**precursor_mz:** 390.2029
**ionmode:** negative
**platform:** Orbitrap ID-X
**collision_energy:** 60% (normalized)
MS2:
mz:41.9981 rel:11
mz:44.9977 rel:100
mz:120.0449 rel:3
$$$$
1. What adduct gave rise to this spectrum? [M+HCOO]-
2. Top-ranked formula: C19H27N3O3
3. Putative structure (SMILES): NC(=O)c1cccc(C(=O)NC2CCN(C3CCCCC3O)CC2)c1
